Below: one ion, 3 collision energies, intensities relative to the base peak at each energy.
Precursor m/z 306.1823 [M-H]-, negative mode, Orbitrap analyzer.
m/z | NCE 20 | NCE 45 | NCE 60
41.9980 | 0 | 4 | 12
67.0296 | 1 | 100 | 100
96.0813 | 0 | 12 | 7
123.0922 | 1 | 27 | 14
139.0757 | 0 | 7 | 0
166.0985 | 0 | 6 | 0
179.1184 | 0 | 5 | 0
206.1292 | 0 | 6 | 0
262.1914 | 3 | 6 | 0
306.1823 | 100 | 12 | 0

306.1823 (C16H24N3O3-) rules the low-energy spectrum, and 67.0296 (C3H3N2-) rules the high-energy one.
{"fragments": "123.0922 C7H11N2-, 96.0813 C6H10N-, 67.0296 C3H3N2-, 41.9980 CNO-", "formula": "C16H25N3O3", "smiles": "C1CCCCCC1(NC(=O)c1cnn(C(C)(C)C)c1)C(=O)O"}
